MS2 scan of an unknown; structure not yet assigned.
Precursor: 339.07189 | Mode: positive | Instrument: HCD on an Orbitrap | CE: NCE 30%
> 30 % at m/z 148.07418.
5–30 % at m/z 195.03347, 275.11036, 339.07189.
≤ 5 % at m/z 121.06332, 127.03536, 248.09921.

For [M+H]+ the neutral molecule weighs 339.07189 - 1.0073 = 338.0646.
The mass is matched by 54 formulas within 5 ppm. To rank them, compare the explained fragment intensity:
C14H12F2N4O2S -0.9 ppm, 100%
C11H19ClN4O2S2 +2.4 ppm, 95%
C9H13ClF2N8S +1.7 ppm, 93%
C11H10F4N4O4 +2.4 ppm, 93%
C10H19N4O3PS2 +2.9 ppm, 93%
Looks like C14H12F2N4O2S is the answer: fragments fit, -0.9 ppm, RDBE 10.
Fragment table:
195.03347 C7H7N4OS+, loss of C7H6F2O
148.07418 C7H8N4+, loss of C7H5F2O2S
Our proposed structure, Cc1cc2ncc(NS(=O)(=O)Cc3cc(F)ccc3F)cn2n1, matches the formula C14H12F2N4O2S.
